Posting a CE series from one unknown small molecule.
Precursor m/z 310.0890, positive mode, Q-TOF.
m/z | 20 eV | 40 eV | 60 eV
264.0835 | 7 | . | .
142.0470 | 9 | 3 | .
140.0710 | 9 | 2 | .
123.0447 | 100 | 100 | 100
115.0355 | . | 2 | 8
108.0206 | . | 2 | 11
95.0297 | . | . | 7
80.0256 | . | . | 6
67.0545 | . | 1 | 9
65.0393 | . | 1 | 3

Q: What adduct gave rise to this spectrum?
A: [M+H]+
Q: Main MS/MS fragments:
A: 108.0206 C6H4O2+
Q: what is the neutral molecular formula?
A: C15H13F2NO4
Q: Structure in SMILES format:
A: CCc1ccc(C(=O)NC(C(=O)O)c2ccc(F)c(F)c2)o1
